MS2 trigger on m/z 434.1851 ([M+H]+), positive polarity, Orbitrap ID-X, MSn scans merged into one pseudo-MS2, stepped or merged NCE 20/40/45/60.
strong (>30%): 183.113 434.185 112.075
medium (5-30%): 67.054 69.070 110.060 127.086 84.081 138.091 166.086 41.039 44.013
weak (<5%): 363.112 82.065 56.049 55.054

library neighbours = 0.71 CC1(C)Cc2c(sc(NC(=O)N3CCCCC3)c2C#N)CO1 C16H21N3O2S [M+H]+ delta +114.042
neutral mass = 433.1784
candidate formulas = C17H31ClF3N3O2S (+0.1 ppm), C20H27N5O4S (-1.3 ppm), C15H30F3N5O2S2 (-3.4 ppm), C15H31NO13 (-4.0 ppm); 77 CHNOPSFCl formulas within 5 ppm
formula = C20H27N5O4S
diagnostic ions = 84.081 = tetrahydropyridinium (piperidine type)
name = 1-{3-[5-(PYRROLIDINE-1-SULFONYL)-1H-1,3-BENZODIAZOL-1-YL]PROPANOYL}PIPERIDINE-4-CARBOXAMIDE
smiles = NC(=O)C1CCN(C(=O)CCn2cnc3cc(S(=O)(=O)N4CCCC4)ccc32)CC1
